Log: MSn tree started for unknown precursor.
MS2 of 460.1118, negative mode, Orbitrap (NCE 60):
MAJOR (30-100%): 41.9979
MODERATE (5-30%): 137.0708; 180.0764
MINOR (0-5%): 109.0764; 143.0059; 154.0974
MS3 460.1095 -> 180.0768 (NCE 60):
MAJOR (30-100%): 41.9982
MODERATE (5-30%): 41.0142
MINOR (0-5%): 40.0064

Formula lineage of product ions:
C19H24ClFN3O5S- -(C11H14ClFO3S)-> C8H10N3O2-
Precursor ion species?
[M-H]-
Neutral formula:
C19H25ClFN3O5S
Structure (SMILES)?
CCC(C)C(NC(=O)OC(C)(C)C)c1nnc(S(=O)(=O)Cc2c(F)cccc2Cl)o1
